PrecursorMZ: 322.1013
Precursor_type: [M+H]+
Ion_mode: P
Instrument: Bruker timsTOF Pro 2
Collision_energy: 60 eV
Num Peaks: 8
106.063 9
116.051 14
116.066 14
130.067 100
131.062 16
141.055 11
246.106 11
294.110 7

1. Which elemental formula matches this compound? C18H15N3OS
2. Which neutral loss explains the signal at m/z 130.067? C9H8N2OS
3. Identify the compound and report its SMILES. N#Cc1c(NC(=O)Cc2c[nH]c3ccccc23)sc2c1CCC2
